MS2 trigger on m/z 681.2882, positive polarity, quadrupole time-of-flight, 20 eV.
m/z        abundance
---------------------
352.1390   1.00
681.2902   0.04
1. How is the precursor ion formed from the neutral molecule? [2M+Na]+
2. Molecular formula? C16H19N5O3
3. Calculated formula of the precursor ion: C32H38N10NaO6+
